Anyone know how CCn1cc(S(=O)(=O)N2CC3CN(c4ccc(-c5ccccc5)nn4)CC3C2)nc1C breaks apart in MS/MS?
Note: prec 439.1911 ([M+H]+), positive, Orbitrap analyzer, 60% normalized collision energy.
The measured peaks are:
56.049/32 157.076/65 170.084/46 172.087/35 184.087/55 186.102/35 191.048/35 198.102/45 208.087/50 222.103/100 224.118/96 265.145/33
